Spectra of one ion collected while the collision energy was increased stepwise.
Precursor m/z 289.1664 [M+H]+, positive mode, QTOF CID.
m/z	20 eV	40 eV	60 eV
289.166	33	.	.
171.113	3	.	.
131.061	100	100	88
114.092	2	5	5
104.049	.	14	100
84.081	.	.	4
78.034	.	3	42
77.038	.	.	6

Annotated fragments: 131.061 C8H7N2+, 78.034 C5H4N+
Elemental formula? C15H20N4O2
Structure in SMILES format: CCN1CCOC(C(=O)NCc2cnn3ccccc23)C1
